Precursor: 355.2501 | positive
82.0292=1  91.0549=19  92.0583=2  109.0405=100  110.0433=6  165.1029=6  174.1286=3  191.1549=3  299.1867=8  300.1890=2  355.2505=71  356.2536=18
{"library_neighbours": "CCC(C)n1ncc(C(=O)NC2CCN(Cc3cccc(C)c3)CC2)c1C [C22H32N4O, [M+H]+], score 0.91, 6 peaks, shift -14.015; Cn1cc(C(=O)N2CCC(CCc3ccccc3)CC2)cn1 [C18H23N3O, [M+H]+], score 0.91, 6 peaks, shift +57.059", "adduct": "[M+H]+", "neutral_mass": "354.2420", "candidate_formulas": "C21H30N4O (+2.4 ppm), C11H31FN10S (-2.7 ppm), C20H35ClN2O (-2.7 ppm); 21 CHNOPSFCl formulas within 10 ppm", "formula": "C21H30N4O", "diagnostic_ions": "91.0549 = benzyl/tropylium", "smiles": "Cc1c(C(=O)NC2CC(C)N(Cc3ccccc3)C2)cnn1C(C)(C)C", "instrument": "Bruker timsTOF Pro 2", "collision_energy": "stepped 20/40/60 eV", "ccs": "193.7"}
